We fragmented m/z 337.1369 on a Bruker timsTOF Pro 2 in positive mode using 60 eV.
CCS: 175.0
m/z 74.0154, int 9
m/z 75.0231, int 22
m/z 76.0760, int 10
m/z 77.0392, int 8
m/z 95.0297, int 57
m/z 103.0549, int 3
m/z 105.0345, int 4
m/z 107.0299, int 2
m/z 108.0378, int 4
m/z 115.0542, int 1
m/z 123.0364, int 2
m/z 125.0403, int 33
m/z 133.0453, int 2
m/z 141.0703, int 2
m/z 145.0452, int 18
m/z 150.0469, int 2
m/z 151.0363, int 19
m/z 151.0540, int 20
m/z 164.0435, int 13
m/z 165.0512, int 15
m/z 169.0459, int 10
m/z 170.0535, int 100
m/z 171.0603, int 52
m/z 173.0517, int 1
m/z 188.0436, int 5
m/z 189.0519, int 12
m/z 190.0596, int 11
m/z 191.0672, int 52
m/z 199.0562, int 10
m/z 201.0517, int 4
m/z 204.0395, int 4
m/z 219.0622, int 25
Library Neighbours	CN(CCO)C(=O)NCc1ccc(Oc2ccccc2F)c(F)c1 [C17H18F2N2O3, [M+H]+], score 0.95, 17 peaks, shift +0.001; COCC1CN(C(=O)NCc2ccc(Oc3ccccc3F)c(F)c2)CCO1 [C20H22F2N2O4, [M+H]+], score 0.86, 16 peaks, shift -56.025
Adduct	[M+H]+
Neutral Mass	336.1285
Candidate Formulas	C12H21F5N2OS (+0.4 ppm), C17H18F2N2O3 (+3.2 ppm), C12H18F6N2O2 (+7.1 ppm); 63 CHNOPSFCl formulas within 10 ppm
Formula	C17H18F2N2O3
Fragments	219.0622 C13H9F2O+, 191.0672 C12H9F2+, 171.0603 C12H8F+, 95.0297 C6H4F+, 75.0231 C6H3+
Smiles	CC(CO)NC(=O)NCc1ccc(Oc2ccccc2F)c(F)c1
Name	1-{[3-fluoro-4-(2-fluorophenoxy)phenyl]methyl}-3-(1-hydroxypropan-2-yl)urea
